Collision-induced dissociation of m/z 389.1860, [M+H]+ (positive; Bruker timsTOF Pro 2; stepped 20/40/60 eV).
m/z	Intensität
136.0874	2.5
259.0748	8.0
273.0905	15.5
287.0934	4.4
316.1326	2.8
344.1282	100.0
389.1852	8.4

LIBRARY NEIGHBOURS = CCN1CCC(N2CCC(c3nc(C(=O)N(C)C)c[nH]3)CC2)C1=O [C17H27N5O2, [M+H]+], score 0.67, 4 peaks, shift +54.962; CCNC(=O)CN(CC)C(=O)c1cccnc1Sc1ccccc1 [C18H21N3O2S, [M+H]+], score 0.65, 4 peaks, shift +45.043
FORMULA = C19H25ClN6O
SMILES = CN1CCN(c2cc(NCC(c3ccc(Cl)cc3)N(C)C)ncn2)CC1=O
